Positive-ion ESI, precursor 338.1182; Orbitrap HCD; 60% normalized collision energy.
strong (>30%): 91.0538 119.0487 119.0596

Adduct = [M+Na]+
Formula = C18H21NO2S
Smiles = Cc1ccccc1OCC(=O)N1CCC(c2ccsc2)CC1
